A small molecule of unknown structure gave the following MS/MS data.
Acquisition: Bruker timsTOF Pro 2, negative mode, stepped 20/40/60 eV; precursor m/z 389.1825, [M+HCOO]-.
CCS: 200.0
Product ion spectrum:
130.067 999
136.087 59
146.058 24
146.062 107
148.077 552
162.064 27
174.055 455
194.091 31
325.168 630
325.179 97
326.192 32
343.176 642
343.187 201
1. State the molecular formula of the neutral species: C18H24N4O3
2. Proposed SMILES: COCCn1nc(C)c(NC(=O)NC2c3ccccc3CC2O)c1C
